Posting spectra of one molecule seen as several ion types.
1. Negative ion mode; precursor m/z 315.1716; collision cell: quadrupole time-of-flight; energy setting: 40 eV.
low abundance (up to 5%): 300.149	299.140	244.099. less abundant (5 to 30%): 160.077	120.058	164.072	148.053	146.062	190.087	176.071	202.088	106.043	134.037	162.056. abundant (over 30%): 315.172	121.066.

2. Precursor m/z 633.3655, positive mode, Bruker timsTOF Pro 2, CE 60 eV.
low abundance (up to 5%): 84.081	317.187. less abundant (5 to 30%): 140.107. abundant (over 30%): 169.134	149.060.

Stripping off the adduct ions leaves 316.1789 from 315.1716 as [M-H]-; 316.1791 from 633.3655 as [2M+H]+.
Neutral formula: C18H24N2O3
Assign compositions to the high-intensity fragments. from the [2M+H]+ precursor, 317.187 C18H25N2O3+; 169.134 C9H17N2O+; 149.060 C9H9O2+; 140.107 C8H14NO+; 84.081 C5H10N+
Give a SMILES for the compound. Oc1ccc(C(=O)N2CCC(C(=O)N3CCCC3)C2)cc1CC
